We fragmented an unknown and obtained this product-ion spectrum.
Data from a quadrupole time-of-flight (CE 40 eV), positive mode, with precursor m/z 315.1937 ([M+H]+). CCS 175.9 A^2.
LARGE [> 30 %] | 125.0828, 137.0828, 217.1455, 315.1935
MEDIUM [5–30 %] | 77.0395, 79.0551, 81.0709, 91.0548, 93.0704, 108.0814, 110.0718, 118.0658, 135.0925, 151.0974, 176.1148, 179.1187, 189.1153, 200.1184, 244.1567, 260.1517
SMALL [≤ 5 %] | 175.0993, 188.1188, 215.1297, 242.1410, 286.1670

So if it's [M+H]+, the molecule itself is 315.1937 - 1.0073 = 314.1864 Da.
Against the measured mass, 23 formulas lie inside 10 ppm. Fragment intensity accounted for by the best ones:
C13H23FN6O2 -0.7 ppm, 62%
C14H27N4O2P -2.4 ppm, 59%
C16H22N6O +2.9 ppm, 93%
C15H27ClN4O -2.9 ppm, 58%
C13H26N6OS -7.8 ppm, 58%
Given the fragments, C16H22N6O is the most plausible formula (+2.9 ppm; RDBE 9).
The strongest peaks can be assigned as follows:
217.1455 C12H17N4+, loss of C4H6N2O
151.0974 C7H11N4+, loss of C9H12N2O
137.0828 C6H9N4+, loss of C10H14N2O
125.0828 C5H9N4+, loss of C11H14N2O
110.0718 C5H8N3+, loss of C11H15N3O
Putative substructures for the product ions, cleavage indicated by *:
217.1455 *C12CCCC1CN(c1nnc(C)c(C)n1)C2
151.0974 *CN(C*)c1nnc(C)c(C)n1
125.0828 *N(*)c1nnc(C)c(C)n1
110.0718 *c1nnc(C)c(C)n1
We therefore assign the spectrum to CCc1nnc(C23CCCC2CN(c2nnc(C)c(C)n2)C3)o1, a compound of formula C16H22N6O.
Note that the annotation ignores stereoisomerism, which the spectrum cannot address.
